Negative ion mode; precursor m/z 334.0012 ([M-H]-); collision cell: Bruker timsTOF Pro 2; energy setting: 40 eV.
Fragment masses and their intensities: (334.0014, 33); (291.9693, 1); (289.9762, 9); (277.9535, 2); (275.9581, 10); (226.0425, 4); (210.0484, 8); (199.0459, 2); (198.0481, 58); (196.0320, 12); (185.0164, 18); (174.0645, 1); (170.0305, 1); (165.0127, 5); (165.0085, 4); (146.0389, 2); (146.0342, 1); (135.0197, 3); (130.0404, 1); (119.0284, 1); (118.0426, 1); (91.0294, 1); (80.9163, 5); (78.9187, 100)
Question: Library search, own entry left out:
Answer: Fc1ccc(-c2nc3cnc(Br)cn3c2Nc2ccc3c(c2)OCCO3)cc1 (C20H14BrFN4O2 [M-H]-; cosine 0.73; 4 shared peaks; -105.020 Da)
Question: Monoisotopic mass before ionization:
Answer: 335.0081
Question: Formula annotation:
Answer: C11H12BrF2N3O2
Question: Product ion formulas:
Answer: 289.9762 C9H7BrF2N3O-, 226.0425 C9H6F2N3O2-, 210.0484 C9H6F2N3O-, 198.0481 C8H6F2N3O-, 78.9187 Br-
Question: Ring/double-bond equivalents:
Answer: 6
Question: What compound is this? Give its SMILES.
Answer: O=C(Nc1cnc(N2CCOCC2)c(Br)c1)C(F)F
